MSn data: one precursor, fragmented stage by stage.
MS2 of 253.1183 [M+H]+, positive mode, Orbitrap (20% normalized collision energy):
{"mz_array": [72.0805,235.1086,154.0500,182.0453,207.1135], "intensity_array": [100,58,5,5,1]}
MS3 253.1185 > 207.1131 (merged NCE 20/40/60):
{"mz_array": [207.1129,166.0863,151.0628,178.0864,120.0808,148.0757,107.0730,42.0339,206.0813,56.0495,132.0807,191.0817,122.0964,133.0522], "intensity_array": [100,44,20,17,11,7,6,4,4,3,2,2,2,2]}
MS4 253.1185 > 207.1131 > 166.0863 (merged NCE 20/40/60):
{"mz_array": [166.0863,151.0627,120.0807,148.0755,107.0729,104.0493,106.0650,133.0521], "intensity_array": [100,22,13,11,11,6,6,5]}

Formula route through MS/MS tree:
C12H17N2O4+ -(CH2O2)-> C11H15N2O2+ -(C2H3N)-> C9H12NO2+
{"formula": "C12H16N2O4", "smiles": "Cc1nc(C(=O)N(C)CC(C)O)ccc1C(=O)O"}
